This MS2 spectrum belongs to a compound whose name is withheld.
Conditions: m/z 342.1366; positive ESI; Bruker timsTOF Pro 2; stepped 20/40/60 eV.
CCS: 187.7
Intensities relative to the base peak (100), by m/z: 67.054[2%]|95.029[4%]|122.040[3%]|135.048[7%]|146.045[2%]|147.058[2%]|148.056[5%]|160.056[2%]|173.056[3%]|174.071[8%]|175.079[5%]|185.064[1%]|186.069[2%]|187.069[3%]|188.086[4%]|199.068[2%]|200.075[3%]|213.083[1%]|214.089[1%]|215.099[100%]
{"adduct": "[M+H]+", "neutral_mass": "341.1288", "precursor_ion": "C17H17FN5O2+", "fragments": "215.099 C13H12FN2+; 187.069 C11H8FN2+; 95.029 C6H4F+", "formula": "C17H16FN5O2", "rdbe": "12", "groups": "ester, methoxy, benzene ring, pyrazole, aryl fluoride", "smiles": "COC(=O)c1ncn(Cc2nn(-c3ccc(F)cc3)c3c2CCC3)n1"}
